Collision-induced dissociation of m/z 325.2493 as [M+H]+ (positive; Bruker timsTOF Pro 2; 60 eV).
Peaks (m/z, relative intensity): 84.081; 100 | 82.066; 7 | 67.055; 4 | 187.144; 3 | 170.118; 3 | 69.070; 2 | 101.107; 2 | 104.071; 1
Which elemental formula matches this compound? C18H32N2O3. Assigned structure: CCCC(=O)N1CCC(NC(=O)C(CC)OC2CCCC2)CC1. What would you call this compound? N-(1-butanoylpiperidin-4-yl)-2-(cyclopentyloxy)butanamide.
